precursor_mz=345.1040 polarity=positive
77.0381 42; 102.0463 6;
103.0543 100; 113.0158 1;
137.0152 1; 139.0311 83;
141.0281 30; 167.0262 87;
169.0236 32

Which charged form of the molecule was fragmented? [M+H]+. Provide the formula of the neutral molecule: C15H21ClN2O3S. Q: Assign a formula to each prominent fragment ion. 167.0262 C9H8ClO+; 139.0311 C8H8Cl+; 103.0543 C8H7+; 102.0463 C8H6+; 77.0381 C6H5+. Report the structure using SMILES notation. CNS(=O)(=O)CC1CCCN1C(=O)c1cc(C)c(C)cc1Cl. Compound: 1-[1-(2-chloro-4,5-dimethylbenzoyl)pyrrolidin-2-yl]-N-methylmethanesulfonamide. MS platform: Bruker timsTOF Pro 2. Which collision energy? 60 eV. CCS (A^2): 174.4.
